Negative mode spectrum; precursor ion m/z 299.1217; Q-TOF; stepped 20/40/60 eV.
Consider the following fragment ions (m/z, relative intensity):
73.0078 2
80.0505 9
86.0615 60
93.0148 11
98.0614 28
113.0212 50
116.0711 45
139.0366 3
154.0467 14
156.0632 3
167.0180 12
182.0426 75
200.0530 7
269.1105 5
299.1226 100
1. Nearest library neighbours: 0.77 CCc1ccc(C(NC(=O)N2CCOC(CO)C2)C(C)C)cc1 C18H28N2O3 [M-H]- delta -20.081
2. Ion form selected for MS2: [M-H]-
3. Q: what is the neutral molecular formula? C14H18F2N2O3
4. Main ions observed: 182.0426 C9H6F2NO-, 113.0212 C6H3F2-, 86.0615 C4H8NO-
5. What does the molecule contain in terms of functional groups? alcohol; urea; benzene ring; morpholine; aryl fluoride
6. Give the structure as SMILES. CC(NC(=O)N1CCOC(CO)C1)c1ccc(F)c(F)c1
7. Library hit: N-[1-(3,4-difluorophenyl)ethyl]-2-(hydroxymethyl)morpholine-4-carboxamide
